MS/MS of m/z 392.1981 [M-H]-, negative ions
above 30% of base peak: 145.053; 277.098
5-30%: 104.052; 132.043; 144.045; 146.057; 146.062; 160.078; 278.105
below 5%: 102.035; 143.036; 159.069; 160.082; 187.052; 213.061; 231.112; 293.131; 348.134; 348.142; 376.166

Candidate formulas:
C23H27N3O3 (+0.3 ppm), C18H30F3N3OS (-2.0 ppm), C13H28ClF4N7 (+5.8 ppm), C13H30F3N5O3S (+8.2 ppm), C28H27NO (-9.9 ppm); 64 CHNOPSFCl formulas within 10 ppm
Which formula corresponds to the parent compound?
C23H27N3O3
Precursor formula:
C23H26N3O3-
What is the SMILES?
CCC(C)NC(=O)c1cccc(CNC(=O)c2ccc3c(c2)NC(=O)C3(C)C)c1
MS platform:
Bruker timsTOF Pro 2
Collision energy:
60 eV
CCS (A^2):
194.8
